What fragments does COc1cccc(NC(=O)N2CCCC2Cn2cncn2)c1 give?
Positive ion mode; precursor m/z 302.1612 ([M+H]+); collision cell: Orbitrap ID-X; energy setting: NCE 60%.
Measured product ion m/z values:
42.034 -- 78 <C2H4N+>
55.054 -- 49 <C4H7+>
56.049 -- 267 <C3H6N+>
67.054 -- 203 <C5H7+>
70.040 -- 40 <C2H4N3+>
82.065 -- 53 <C5H8N+>
84.080 -- 1000 <C5H10N+>
95.049 -- 21 <C6H7O+>
125.059 -- 28
233.128 -- 44 <C13H17N2O2+>
